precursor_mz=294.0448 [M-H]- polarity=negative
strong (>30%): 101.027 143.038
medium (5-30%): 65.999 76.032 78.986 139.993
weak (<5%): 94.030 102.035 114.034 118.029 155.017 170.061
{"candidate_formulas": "C13H13NO5S (+2.1 ppm), C7H11F5N3O2P (+4.0 ppm), C10H11F2NO7 (+5.8 ppm), C8H13F4NO4S (+6.6 ppm), C13H10FNO6 (+9.7 ppm); 49 CHNOPSFCl formulas within 10 ppm", "formula": "C13H13NO5S", "fragments": "139.993 C6H4O2S-; 78.986 CH3O2S-; 65.999 C3NO-", "smiles": "CS(=O)(=O)c1ccc(-c2cnc(CCC(=O)O)o2)cc1", "name": "3-[5-(4-methanesulfonylphenyl)-1,3-oxazol-2-yl]propanoic acid", "instrument": "Bruker timsTOF Pro 2", "collision_energy": "60 eV"}
